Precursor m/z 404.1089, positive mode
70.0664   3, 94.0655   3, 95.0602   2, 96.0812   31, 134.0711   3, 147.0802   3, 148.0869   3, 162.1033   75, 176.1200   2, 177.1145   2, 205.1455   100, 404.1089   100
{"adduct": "[M+H]+", "formula": "C18H22BrN5O", "smiles": "N(C(=O)CN1CCC(c2n[nH]c(C3CC3)n2)CC1)c1ccc(Br)cc1", "instrument": "Bruker timsTOF Pro 2", "collision_energy": "20/40/60 eV combined", "ccs": "263.5"}
